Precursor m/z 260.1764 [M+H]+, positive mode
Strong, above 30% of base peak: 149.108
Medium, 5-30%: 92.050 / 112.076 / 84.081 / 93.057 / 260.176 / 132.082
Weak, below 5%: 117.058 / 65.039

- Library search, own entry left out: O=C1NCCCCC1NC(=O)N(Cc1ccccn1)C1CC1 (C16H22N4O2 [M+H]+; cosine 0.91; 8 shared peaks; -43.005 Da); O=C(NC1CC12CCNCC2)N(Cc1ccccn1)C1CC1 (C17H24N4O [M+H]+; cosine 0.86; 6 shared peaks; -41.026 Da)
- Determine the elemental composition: C15H21N3O
- What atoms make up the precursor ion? C15H22N3O+
- MS2 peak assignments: 149.108 C9H13N2+; 132.082 C9H10N+; 117.058 C8H7N+; 112.076 C6H10NO+; 93.057 C6H7N+; 92.050 C6H6N+; 84.081 C5H10N+
- Inferred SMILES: CNC1CC(C(=O)N(Cc2ccccn2)C2CC2)C1
- Which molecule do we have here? N-cyclopropyl-3-(methylamino)-N-[(pyridin-2-yl)methyl]cyclobutane-1-carboxamide
- Instrument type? Bruker timsTOF Pro 2
- Energy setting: 20/40/60 eV combined
- CCS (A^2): 160.6
